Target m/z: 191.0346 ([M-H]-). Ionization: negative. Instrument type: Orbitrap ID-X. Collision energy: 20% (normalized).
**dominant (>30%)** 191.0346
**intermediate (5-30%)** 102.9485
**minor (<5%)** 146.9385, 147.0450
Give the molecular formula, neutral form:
C10H8O4
Connectivity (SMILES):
Oc1cc(O)c2c(=O)cc(C)oc2c1
Name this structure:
Noreugenin
